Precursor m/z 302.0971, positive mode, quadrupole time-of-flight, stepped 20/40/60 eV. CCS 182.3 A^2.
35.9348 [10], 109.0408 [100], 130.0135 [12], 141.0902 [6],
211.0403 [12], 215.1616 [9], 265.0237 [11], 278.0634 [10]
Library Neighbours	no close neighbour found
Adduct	[M+H]+
Candidate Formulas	C12H16FN3O3S (+0.6 ppm), C11H18ClF2NO4 (+1.9 ppm), C13H9F2N7 (+3.6 ppm), C12H19N3O2S2 (-6.8 ppm), C20H15NS (-9.0 ppm); 47 CHNOPSFCl formulas within 10 ppm
Formula	C12H16FN3O3S
Precursor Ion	C12H17FN3O3S+
Smiles	CCC1C(=O)NCCCN1S(=O)(=O)c1cncc(F)c1
